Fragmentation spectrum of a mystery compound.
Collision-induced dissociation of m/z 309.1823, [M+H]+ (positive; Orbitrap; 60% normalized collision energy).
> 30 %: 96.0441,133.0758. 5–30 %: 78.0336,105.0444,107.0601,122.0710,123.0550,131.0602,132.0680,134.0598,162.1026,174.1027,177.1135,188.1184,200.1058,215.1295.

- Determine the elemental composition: C17H20N6
- Give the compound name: N-{2,5-dimethylpyrazolo[1,5-a]pyrimidin-7-yl}-N-methyl-1-(pyridin-2-yl)azetidin-3-amine
- In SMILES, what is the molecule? N1(c2ccccn2)CC(N(C)c2cc(C)nc3cc(C)nn23)C1
